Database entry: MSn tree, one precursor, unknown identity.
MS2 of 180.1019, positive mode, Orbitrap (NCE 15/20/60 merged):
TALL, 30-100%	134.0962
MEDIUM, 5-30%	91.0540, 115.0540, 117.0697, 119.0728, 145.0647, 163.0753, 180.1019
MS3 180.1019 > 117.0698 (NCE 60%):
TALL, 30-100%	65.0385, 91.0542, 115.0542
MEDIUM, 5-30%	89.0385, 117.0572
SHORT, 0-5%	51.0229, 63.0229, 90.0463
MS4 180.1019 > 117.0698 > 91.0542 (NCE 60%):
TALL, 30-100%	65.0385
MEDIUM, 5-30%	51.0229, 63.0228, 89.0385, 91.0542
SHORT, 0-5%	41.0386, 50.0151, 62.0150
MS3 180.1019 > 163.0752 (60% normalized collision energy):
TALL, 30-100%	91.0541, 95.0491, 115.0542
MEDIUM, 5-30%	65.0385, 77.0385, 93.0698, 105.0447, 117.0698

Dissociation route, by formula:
C10H14NO2+ -(CH5NO2)-> C9H9+ -(C2H2)-> C7H7+
C10H14NO2+ -(H3N)-> C10H11O2+
What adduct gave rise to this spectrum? [M+H]+. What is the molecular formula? C10H13NO2. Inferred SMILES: Cc1ccc(CC(N)C(=O)O)cc1.
